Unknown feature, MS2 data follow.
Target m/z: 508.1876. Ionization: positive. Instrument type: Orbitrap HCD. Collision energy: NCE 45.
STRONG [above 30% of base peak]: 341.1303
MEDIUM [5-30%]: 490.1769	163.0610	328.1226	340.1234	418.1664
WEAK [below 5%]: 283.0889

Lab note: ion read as [M+H]+, so M = 508.1876 - 1.0073 = 507.1803 Da.
Mass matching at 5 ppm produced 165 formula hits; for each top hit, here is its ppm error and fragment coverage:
C24H31Cl2N5O3 -0.1 ppm, 100%
C23H31ClN5O4P +0.2 ppm, 100%
C17H24F3N9O6 +0.3 ppm, 100%
C23H25N9O3S +0.4 ppm, 100%
C18H28F2N7O6P -0.7 ppm, 100%
Spectrum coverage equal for C23H25N9O3S and C24H31Cl2N5O3. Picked C23H25N9O3S, +0.4 ppm, RDBE 16.
My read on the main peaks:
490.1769 C23H24N9O2S+, loss of water (H2O)
340.1234 C17H18N5OS+, loss of C6H8N4O2
328.1226 C16H18N5OS+, loss of C7H8N4O2
163.0610 C7H7N4O+, loss of C16H19N5O2S
Taken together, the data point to c1(CN(C)c2ncc(C(=O)NO)cn2)cc2nc(-c3ccc(NC)nc3)nc(N3CCOCC3)c2s1 (C23H25N9O3S).
